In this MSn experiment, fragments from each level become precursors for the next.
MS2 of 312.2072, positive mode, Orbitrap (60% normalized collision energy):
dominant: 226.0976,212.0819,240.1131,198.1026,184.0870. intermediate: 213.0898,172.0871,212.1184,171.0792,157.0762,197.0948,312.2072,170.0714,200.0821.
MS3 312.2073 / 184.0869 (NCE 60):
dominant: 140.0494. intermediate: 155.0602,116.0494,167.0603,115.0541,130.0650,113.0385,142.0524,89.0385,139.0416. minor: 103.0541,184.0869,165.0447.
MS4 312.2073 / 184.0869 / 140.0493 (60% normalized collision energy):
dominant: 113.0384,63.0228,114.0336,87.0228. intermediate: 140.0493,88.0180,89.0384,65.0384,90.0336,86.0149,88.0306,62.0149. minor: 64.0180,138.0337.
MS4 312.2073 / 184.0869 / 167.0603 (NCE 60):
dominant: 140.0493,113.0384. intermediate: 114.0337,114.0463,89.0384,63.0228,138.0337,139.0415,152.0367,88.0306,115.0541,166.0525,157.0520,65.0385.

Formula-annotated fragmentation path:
C19H26N3O+, minus C8H16O gives C11H10N3+, minus CH4N2 gives C10H6N+
C19H26N3O+, minus C8H16O gives C11H10N3+, minus H3N gives C11H7N2+
Ionized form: [M+H]+. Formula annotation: C19H25N3O. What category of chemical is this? Pyridines and derivatives / 3-pyridinecarbonitriles. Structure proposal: CCCCCc1nc(N)c(C#N)c(-c2ccco2)c1CCCC.
